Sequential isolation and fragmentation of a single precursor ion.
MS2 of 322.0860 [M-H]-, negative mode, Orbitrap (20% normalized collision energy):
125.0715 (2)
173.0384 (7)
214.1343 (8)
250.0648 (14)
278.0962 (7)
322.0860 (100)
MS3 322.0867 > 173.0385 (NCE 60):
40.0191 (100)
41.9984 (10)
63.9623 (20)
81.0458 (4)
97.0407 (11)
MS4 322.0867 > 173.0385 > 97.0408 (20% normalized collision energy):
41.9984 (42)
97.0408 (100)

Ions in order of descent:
C14H16N3O4S- -(C8H7NO2)-> C6H9N2O2S-
{"formula": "C14H17N3O4S", "smiles": "CCn1cc(S(=O)(=O)NCc2ccc(C(=O)O)cc2)nc1C"}
